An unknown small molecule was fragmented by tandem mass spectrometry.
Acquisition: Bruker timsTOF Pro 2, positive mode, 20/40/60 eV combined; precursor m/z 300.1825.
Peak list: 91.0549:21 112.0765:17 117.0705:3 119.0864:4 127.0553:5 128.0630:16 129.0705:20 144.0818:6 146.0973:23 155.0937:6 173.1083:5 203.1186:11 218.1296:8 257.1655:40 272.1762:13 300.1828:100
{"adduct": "[M+H]+", "neutral_mass": "299.1746", "precursor_ion": "C16H22N5O+", "fragments": "155.0937 C6H11N4O+; 112.0765 C6H10NO+; 91.0549 C7H7+", "diagnostic_ions": "91.0549 = benzyl/tropylium", "formula": "C16H21N5O", "rdbe": "9", "groups": "amide, benzene ring", "smiles": "O=C(Cn1nnnc1CCCc1ccccc1)NCC1CC1", "name": "N-(cyclopropylmethyl)-2-[5-(3-phenylpropyl)-1H-1,2,3,4-tetrazol-1-yl]acetamide"}
